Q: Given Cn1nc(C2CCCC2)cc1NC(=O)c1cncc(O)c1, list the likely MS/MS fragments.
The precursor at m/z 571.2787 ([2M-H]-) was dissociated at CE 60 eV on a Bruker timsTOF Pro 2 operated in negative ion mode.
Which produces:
strong [30-100%]: [285.1374 [C15H17N4O2-]]
medium [5-30%]: [94.0303 [C5H4NO-]]
weak [0-5%]: [242.1279]
CCS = 241.7
